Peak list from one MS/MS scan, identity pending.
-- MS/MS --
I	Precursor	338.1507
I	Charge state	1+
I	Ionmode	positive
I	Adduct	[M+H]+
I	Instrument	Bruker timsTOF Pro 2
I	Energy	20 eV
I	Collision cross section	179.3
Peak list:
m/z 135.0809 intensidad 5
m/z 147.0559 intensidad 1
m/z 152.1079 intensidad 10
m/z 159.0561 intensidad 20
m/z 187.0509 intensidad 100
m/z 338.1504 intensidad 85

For [M+H]+ the neutral molecule weighs 338.1507 - 1.0073 = 337.1434.
Accurate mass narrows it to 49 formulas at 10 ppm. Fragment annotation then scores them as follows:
C12H19N9OS +0.3 ppm, 100%
C16H20FN3O4 -1.1 ppm, 100%
C19H19N3O3 +2.3 ppm, 100%
Tie-break: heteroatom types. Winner C19H19N3O3 (+2.3 ppm, RDBE 12); runner-up C12H19N9OS needs more element kinds.
Fragments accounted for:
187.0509 C10H7N2O2+, loss of C9H13NO
159.0561 C9H7N2O+, loss of C10H13NO2
152.1079 C9H14NO+, loss of C10H6N2O2
135.0809 C9H11O+, loss of C10H9N3O2
Matched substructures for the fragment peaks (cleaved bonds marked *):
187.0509 *C(=O)Cn1cnc2ccccc2c1=O
159.0561 *Cn1cnc2ccccc2c1=O
152.1079 *NCCc1ccccc1OC
135.0809 *CCc1ccccc1OC
Identified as c1ccc(CCNC(=O)Cn2cnc3ccccc3c2=O)c(OC)c1 (molecular formula C19H19N3O3).
